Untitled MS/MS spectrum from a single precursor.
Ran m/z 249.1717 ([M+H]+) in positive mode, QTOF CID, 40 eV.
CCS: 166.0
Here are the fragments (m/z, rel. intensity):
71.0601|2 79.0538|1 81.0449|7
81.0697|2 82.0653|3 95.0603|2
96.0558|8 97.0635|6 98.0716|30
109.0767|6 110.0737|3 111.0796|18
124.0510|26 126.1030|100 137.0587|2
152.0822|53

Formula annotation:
C13H20N4O
Connectivity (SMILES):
C12CC(NC(=O)Nc3cc(CC)nn3C)CC1C2
